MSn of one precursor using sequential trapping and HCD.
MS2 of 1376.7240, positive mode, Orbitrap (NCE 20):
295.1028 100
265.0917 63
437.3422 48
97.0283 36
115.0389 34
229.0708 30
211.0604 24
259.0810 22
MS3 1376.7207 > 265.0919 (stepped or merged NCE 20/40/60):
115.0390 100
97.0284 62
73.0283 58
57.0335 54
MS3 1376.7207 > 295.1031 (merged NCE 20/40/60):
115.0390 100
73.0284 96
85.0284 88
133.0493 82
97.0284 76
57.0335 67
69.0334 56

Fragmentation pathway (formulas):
C67H110NO28+ -(C57H93NO20)-> C10H17O8+
C67H110NO28+ -(C56H91NO19)-> C11H19O9+
1. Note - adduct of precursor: [M+NH4]+
2. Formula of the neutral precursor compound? C67H106O28
3. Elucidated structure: C=CC(C)(O)CCC=C(C)C(=O)OC1CC2(C(=O)O)CCC3(C)C(=CCC4C5(C)CCC(OC6OC(COC7OCC(O)C(O)C7O)C(O)C(OC7OCC(O)C(O)C7O)C6OC6OC(CO)C(O)C(O)C6OC6OCC(O)C(O)C6O)C(C)(C)C5CCC43C)C2CC1(C)C
